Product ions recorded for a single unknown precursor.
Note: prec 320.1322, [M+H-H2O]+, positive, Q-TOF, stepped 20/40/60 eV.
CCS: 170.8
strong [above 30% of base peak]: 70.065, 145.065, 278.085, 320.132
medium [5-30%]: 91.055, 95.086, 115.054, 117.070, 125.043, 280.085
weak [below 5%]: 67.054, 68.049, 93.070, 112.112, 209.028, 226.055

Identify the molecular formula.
C17H23NO4S
Which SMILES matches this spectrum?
Cc1ccc2c(c1)CC(C(=O)N1CCCC1CC(C)O)S2(=O)=O
Which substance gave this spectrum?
2-[2-(2-hydroxypropyl)pyrrolidine-1-carbonyl]-5-methyl-2,3-dihydro-1lambda6-benzothiophene-1,1-dione
